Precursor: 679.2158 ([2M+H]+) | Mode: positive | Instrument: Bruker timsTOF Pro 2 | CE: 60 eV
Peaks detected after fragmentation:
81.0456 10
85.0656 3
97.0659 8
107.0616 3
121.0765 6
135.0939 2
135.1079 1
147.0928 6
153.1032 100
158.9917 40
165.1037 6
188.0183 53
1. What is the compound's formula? C15H18FN3O3S
2. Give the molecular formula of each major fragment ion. 121.0765 C7H9N2+; 97.0659 C6H9O+
3. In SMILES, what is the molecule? C1COC(c2cn[nH]c2)C(CNS(=O)(=O)c2ccccc2F)C1
